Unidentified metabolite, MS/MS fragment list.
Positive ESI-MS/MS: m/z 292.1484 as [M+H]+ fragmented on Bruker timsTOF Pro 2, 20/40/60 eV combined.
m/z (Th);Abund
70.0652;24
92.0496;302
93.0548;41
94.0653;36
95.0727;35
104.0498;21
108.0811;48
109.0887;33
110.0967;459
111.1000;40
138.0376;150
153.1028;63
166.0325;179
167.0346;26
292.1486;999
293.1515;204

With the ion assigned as [M+H]+, the free molecule has mass 292.1484 - 1.0073 = 291.1411.
Mass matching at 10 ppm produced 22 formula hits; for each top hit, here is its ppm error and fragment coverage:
C12H22FN3O2S -1.9 ppm, 67%
C15H21N3OS +2.0 ppm, 79%
C13H26NO2PS -3.7 ppm, 63%
C12H19F2N3O3 +5.8 ppm, 61%
C8H18FN9S +7.3 ppm, 67%
The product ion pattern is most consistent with C15H21N3OS (mass error +2.0 ppm, RDBE 7).
MS2 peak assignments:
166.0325 C8H8NOS+, loss of C7H14N2
153.1028 C8H13N2O+, loss of C7H9NS
138.0376 C7H8NS+, loss of C8H14N2O
110.0967 C7H12N+, loss of C8H10N2OS
109.0887 C7H11N+, loss of C8H11N2OS
108.0811 C7H10N+, loss of C8H12N2OS
95.0727 C6H9N+, loss of C9H13N2OS
94.0653 C6H8N+, loss of C9H14N2OS
92.0496 C6H6N+, loss of C9H16N2OS
Which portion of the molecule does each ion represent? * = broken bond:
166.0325 *C(=O)c1ncccc1CSC
153.1028 *C(=O)NC1CCN(C2CC2)C1
138.0376 *c1ncccc1CSC
110.0967 *C1CCN(C2CC2)C1
Structure: CSCc1cccnc1C(=O)NC1CCN(C2CC2)C1 (C15H21N3OS).
